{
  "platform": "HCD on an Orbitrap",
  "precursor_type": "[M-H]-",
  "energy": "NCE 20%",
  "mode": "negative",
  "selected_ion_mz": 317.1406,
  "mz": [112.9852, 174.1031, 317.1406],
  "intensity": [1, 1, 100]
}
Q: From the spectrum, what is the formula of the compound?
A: C19H18N4O
Q: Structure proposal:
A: CC(C)c1nc2ccc(NC(=O)c3cccc4[nH]ccc34)cc2[nH]1
Q: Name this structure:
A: EiM08-38465
